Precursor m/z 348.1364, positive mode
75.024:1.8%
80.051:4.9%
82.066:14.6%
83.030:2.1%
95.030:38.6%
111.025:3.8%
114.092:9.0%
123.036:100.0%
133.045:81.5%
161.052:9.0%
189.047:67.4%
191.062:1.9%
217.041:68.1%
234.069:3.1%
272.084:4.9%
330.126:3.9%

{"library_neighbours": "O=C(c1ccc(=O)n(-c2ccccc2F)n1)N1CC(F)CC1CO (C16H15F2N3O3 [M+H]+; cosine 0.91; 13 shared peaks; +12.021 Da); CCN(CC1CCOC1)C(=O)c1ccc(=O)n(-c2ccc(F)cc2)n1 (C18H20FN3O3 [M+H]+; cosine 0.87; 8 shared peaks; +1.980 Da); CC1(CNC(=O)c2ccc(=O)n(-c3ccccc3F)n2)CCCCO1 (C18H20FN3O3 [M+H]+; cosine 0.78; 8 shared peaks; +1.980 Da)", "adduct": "[M+H]+", "neutral_mass": "347.1281", "formula": "C17H18FN3O4", "fragments": "217.041 C11H6FN2O2+, 189.047 C10H6FN2O+, 95.030 C6H4F+", "smiles": "COC1CC(CO)N(C(=O)c2ccc(=O)n(-c3ccccc3F)n2)C1", "instrument": "Bruker timsTOF Pro 2", "collision_energy": "40 eV", "ccs": "180.0"}
